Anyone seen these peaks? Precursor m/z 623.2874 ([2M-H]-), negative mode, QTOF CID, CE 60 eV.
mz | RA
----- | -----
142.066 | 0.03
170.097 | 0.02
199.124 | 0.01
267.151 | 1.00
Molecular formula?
C18H20N2O3
Annotate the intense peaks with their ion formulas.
267.151 C17H19N2O-
Unsaturation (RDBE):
10
What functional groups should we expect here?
carboxylic acid, amide, benzene ring, indole, piperidine
Output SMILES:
O=C(O)C1(C(=O)N2CCC(c3c[nH]c4ccccc34)CC2)CC1
